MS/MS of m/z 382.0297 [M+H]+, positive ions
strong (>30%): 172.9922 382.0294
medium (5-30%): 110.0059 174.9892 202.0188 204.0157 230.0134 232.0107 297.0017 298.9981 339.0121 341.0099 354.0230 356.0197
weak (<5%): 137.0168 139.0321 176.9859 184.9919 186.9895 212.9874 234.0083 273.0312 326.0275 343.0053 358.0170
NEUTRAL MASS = 381.0218
FORMULA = C15H13Cl2N5OS
SMILES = O=C(Cn1nnc(-c2cccs2)n1)NCCc1ccc(Cl)cc1Cl
INSTRUMENT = Bruker timsTOF Pro 2
COLLISION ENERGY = 20 eV
CCS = 181.1
